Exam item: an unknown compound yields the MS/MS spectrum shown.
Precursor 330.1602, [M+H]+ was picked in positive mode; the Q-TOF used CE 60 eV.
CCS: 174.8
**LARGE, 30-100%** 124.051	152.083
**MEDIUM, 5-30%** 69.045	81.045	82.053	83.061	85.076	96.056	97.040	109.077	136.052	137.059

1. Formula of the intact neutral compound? C13H23N5O3S
2. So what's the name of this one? 4-(ethanesulfonyl)-N-(3-ethyl-1-methyl-1H-pyrazol-4-yl)piperazine-1-carboxamide
3. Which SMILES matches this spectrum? CCc1nn(C)cc1NC(=O)N1CCN(S(=O)(=O)CC)CC1
